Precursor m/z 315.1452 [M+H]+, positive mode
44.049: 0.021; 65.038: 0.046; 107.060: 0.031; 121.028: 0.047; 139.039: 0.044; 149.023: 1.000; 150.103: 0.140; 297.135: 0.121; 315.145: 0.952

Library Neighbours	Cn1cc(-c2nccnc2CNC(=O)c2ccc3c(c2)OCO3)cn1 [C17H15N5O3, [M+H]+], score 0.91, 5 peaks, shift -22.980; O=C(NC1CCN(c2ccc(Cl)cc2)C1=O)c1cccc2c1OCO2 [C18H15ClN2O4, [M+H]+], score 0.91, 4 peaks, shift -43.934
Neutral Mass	314.1379
Formula	C16H18N4O3
Fragments	297.135 C16H17N4O2+; 150.103 C8H12N3+; 149.023 C8H5O3+; 121.028 C7H5O2+; 107.060 C6H7N2+; 65.038 C5H5+
Smiles	Cc1cc(N(C)C)nc(CNC(=O)c2ccc3c(c2)OCO3)n1
Instrument	Orbitrap ID-X
Collision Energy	stepped or merged NCE 20/45/60
